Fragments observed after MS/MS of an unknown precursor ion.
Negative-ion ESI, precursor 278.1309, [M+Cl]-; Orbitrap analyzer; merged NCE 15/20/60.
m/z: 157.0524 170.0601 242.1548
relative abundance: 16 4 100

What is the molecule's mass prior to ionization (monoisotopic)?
243.1623
Assign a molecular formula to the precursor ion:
C16H21ClNO-
The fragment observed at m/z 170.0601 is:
C11H8NO-
Chemical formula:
C16H21NO
What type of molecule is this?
Organoheterocyclic compounds > Quinolines and derivatives
Detected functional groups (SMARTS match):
benzene ring; pyridine
Canonical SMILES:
CCCCCCCc1cc(=O)c2ccccc2[nH]1
Name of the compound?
2-heptylquinolin-4(1H)-one
